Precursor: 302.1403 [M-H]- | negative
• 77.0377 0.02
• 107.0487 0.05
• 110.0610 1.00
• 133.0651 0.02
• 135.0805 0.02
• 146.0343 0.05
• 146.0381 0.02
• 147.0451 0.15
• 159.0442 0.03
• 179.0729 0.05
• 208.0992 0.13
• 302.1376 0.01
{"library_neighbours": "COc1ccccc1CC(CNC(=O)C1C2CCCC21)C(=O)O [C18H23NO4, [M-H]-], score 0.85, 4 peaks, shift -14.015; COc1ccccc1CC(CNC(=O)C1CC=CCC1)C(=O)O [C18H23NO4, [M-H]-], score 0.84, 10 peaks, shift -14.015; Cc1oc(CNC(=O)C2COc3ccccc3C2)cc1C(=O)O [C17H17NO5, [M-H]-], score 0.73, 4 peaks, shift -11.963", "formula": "C17H21NO4", "smiles": "COc1ccccc1CC(CNC(=O)C1CC=CC1)C(=O)O", "instrument": "Bruker timsTOF Pro 2", "collision_energy": "40 eV", "ccs": "249.6"}
